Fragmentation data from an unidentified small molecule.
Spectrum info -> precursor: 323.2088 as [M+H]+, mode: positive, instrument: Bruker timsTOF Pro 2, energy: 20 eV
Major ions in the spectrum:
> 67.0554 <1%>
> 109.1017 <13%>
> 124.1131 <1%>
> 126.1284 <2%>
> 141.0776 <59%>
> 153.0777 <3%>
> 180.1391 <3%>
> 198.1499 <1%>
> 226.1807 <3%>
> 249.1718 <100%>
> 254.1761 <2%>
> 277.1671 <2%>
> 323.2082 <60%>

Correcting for [M+H]+, the parent compound comes out at 323.2088 - 1.0073 = 322.2015 Da.
Taking C16H26N4O3 from the 17 candidates at 10 ppm (+3.2 ppm error, RDBE 6).
Sub-formulas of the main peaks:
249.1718 C13H21N4O+, loss of C3H6O2
226.1807 C13H24NO2+, loss of C3H3N3O
180.1391 C11H18NO+, loss of C5H9N3O2
141.0776 C5H9N4O+, loss of C11H18O2
109.1017 C8H13+, loss of C8H14N4O3
Candidate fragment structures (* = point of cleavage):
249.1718 *C(NC(=O)C(C)n1cncn1)C1CCCCCC1
180.1391 *C(C)C(=O)NC(*)C1CCCCCC1
141.0776 *NC(=O)C(C)n1cncn1
109.1017 *C(*)C1CCCCCC1
Formula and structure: C16H26N4O3; CCOC(=O)C(NC(=O)C(C)n1cncn1)C1CCCCCC1
